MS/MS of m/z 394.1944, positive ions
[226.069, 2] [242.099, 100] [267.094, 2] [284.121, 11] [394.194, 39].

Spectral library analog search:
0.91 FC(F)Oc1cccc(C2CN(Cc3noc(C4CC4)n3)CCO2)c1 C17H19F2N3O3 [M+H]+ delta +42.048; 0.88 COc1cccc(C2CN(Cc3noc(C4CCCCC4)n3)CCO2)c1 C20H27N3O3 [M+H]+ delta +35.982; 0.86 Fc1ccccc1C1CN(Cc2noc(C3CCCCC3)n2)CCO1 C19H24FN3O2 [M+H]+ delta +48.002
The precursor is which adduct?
[M+H]+
Elemental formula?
C20H25F2N3O3
Best-matching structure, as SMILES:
FC(F)Oc1cccc(C2CN(Cc3noc(C4CCCCC4)n3)CCO2)c1
Instrument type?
Bruker timsTOF Pro 2
Energy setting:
20 eV
Collision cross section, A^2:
191.8
